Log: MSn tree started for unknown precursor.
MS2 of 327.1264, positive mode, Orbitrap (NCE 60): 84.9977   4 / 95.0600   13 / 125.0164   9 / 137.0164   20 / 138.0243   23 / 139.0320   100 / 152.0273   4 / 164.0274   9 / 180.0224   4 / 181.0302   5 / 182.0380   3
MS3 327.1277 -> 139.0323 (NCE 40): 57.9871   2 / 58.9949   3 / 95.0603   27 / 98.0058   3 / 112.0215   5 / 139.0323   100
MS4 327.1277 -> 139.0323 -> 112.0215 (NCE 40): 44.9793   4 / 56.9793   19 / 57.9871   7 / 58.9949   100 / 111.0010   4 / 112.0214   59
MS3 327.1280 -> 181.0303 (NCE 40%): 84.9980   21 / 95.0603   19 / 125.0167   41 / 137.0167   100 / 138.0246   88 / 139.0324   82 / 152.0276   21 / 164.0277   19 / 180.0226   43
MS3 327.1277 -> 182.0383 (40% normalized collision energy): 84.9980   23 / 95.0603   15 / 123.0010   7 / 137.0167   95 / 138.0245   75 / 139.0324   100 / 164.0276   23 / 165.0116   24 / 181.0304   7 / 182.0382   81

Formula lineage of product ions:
C17H19N4OS+ -(C11H12N2O)-> C6H7N2S+ -(CHN)-> C5H6NS+
C17H19N4OS+ -(C10H12N)-> C7H7N3OS+
C17H19N4OS+ -(C10H11N)-> C7H8N3OS+
Question: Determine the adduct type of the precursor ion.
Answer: [M+H]+
Question: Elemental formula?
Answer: C17H18N4OS
Question: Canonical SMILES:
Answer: Cc1nc2sccn2c1C(=O)NN=Cc1ccc(C(C)C)cc1
